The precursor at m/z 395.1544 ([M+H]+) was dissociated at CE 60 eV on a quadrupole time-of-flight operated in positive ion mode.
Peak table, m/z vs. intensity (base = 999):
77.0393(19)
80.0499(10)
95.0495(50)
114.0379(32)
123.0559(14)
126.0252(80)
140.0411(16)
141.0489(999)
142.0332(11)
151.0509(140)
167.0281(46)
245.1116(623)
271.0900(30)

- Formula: C21H22N4O2S
- SMILES: Cc1n[nH]c(=O)c(C(=O)N(C)c2nc3c(s2)CC(c2ccccc2)CC3)c1C
